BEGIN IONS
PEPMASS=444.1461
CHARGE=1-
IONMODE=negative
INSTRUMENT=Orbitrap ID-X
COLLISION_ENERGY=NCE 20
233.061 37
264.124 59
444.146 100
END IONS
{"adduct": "[M-H]-", "candidate_formulas": "C16H27ClF3N5O2S (+1.7 ppm), C21H30Cl2FN3S (+2.7 ppm), C17H28N5O5PS (-3.4 ppm), C21H24ClN5O4 (+3.8 ppm); 104 CHNOPSFCl formulas within 5 ppm", "formula": "C21H24ClN5O4", "precursor_ion": "C21H23ClN5O4-", "groups": "amide, methoxy, benzene ring, pyridine, piperidine, aryl chloride", "smiles": "COc1cc(NC(=O)C2CCCN(c3nnc4ccc(Cl)cn34)C2)cc(OC)c1OC", "name": "1-{6-CHLORO-[1,2,4]TRIAZOLO[4,3-A]PYRIDIN-3-YL}-N-(3,4,5-TRIMETHOXYPHENYL)PIPERIDINE-3-CARBOXAMIDE"}
